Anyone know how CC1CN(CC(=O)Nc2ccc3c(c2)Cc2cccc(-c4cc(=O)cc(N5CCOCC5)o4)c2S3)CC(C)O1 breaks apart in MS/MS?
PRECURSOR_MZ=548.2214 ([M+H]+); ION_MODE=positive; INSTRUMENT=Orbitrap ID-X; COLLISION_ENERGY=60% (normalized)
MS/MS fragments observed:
70.0649(0.220),71.0727(0.043),84.0805(0.030),86.0598(0.050),88.0755(0.025),110.0962(0.174),128.1068(1.000),405.1279(0.024),419.1073(0.024)
